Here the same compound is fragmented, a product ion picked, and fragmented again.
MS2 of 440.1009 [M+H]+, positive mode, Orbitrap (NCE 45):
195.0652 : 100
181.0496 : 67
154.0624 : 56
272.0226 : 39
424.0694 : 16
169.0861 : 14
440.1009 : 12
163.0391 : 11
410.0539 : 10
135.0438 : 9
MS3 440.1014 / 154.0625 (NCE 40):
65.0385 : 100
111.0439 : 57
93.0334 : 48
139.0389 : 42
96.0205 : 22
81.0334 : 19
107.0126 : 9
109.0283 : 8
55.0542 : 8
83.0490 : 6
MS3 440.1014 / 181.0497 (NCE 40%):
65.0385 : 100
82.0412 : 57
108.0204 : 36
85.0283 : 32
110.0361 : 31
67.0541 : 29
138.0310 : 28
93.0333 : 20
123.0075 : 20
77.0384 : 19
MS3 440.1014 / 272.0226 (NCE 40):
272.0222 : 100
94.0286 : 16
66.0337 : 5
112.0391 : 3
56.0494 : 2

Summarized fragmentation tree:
C22H19ClN3O5+, minus C13H10ClN3O gives C9H9O4+
C22H19ClN3O5+, minus C9H12O3 gives C13H7ClN3O2+
{"formula": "C22H18ClN3O5", "smiles": "COc1cc(C(=O)Nc2ccc(Cl)c(-c3nc4ncccc4o3)c2)cc(OC)c1OC"}
